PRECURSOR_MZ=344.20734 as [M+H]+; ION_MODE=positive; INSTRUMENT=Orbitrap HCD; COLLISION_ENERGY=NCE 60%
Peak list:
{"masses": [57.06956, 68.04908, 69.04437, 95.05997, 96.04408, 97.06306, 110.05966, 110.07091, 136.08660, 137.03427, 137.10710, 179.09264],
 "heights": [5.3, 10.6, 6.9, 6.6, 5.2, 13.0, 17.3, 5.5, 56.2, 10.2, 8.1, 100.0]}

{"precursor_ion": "C18H26N5O2+", "formula": "C18H25N5O2", "rdbe": "9", "groups": "urea, benzene ring", "smiles": "Cc1nc2n(n1)CC(NC(=O)Nc1cccc(OCC(C)C)c1)CC2"}
